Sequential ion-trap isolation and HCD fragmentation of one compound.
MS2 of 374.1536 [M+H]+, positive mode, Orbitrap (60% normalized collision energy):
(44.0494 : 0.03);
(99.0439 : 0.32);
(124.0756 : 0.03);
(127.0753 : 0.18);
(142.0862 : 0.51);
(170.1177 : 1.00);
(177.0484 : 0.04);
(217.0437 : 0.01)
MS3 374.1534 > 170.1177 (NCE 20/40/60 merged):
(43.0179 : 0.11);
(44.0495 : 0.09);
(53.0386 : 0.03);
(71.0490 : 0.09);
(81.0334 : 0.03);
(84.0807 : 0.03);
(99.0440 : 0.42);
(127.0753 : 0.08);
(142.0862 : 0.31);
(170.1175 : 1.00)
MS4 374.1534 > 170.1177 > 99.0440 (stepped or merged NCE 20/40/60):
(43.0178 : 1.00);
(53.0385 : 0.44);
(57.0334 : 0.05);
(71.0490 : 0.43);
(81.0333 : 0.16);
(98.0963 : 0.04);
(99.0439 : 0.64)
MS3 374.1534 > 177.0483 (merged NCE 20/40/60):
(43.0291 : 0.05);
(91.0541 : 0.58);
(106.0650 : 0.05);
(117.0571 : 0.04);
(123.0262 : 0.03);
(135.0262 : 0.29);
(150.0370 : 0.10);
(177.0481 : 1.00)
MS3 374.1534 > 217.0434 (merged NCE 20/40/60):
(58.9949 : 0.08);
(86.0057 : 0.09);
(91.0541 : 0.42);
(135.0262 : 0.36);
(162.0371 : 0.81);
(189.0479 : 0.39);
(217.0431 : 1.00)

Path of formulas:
C19H24N3O3S+ -(C10H8N2OS)-> C9H16NO2+ -(C4H9N)-> C5H7O2+
C19H24N3O3S+ -(C10H15NO3)-> C9H9N2S+
C19H24N3O3S+ -(C8H15NO2)-> C11H9N2OS+
formula	C19H23N3O3S
smiles	CCOC(=O)C1CCCN(CC(=O)Nc2nc(-c3ccccc3)cs2)C1
name	ethyl 1-{2-oxo-2-[(4-phenyl-1,3-thiazol-2-yl)amino]ethyl}piperidine-3-carboxylate
